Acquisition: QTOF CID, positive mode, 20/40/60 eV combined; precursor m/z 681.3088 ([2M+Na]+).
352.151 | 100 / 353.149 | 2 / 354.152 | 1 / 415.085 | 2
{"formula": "C17H22F3NO2", "precursor_ion": "C34H44F6N2NaO4+"}
